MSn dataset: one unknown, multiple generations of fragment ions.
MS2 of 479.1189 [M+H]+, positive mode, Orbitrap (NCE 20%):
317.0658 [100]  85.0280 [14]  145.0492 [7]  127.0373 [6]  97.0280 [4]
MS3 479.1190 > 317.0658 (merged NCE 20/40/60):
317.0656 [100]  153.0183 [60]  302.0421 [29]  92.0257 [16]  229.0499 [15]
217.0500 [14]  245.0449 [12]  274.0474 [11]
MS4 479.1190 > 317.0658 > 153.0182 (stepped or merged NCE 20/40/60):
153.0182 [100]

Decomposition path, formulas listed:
C22H23O12+ -(C6H10O5)-> C16H13O7+
1. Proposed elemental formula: C22H22O12
2. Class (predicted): Flavonoids / Flavonoid glycosides
3. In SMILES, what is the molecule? COc1cc(-c2oc3cc(O)cc(O)c3c(=O)c2OC2OC(CO)C(O)C(O)C2O)ccc1O
4. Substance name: isorhamnetin-3-O-glucoside
